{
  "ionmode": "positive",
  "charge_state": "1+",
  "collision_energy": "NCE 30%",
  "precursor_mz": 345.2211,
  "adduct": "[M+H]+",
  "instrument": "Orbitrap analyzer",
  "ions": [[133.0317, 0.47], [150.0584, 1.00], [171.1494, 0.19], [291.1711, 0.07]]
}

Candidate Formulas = C17H32N2O3S (+1.3 ppm), C17H30ClFN4 (-1.4 ppm), C13H31F2N4O2P (-4.2 ppm), C14H30F2N2O5 (+4.5 ppm); 12 CHNOPSFCl formulas within 5 ppm
Formula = C17H32N2O3S
Precursor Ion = C17H33N2O3S+
Smiles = CCCCC1CCC(CNC(=O)NCC2CCS(=O)(=O)C2)CC1
